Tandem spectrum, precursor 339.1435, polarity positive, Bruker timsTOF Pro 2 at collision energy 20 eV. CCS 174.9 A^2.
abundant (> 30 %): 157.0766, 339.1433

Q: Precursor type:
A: [M+H]+
Q: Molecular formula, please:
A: C16H17F3N4O
Q: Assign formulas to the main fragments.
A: 157.0766 C10H9N2+
Q: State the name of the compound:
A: (3S,4S)-1-[(1-phenyl-1H-pyrazol-3-yl)methyl]-4-(trifluoromethyl)pyrrolidine-3-carboxamide
Q: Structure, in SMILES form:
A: NC(=O)C1CN(Cc2ccn(-c3ccccc3)n2)CC1C(F)(F)F
